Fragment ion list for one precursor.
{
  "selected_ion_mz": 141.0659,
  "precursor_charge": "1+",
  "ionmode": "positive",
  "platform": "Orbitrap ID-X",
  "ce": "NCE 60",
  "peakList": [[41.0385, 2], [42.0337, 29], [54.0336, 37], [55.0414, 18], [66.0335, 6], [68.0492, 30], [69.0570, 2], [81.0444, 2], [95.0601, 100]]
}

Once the [M+H]+ adduct is accounted for, M = 141.0659 - 1.0073 = 140.0586 Da.
A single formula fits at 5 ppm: C6H8N2O2 (+0.3 ppm; RDBE 4).
Proposed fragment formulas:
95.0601 C5H7N2+, loss of formic acid (or H2O + CO) (CH2O2)
66.0335 C4H4N+, loss of C2H5NO2
Give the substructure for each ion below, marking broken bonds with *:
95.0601 *Cc1cnn(C)c1
The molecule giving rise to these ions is Cn1cc(CC(=O)O)cn1 (C6H8N2O2).
